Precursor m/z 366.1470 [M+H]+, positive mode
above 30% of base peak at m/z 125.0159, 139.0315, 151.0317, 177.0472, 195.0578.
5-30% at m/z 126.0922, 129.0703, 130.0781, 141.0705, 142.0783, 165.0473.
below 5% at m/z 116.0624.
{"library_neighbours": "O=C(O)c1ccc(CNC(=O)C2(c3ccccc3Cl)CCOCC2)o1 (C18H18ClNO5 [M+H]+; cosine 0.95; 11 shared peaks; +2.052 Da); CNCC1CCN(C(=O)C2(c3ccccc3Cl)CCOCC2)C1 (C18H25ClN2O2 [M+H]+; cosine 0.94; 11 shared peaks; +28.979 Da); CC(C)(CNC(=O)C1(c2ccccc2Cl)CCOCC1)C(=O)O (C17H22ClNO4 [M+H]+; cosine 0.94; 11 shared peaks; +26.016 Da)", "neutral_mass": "365.1394", "formula": "C19H24ClNO4", "fragments": "195.0578 C11H12ClO+, 177.0472 C11H10Cl+, 165.0473 C10H10Cl+, 151.0317 C9H8Cl+, 142.0783 C11H10+, 141.0705 C11H9+, 139.0315 C8H8Cl+, 125.0159 C7H6Cl+", "diagnostic_ions": "125.0159 = chlorobenzyl", "rdbe": "8", "smiles": "O=C(O)C1CCC(NC(=O)C2(c3ccccc3Cl)CCOCC2)CC1", "instrument": "Bruker timsTOF Pro 2", "collision_energy": "40 eV", "ccs": "177.8"}
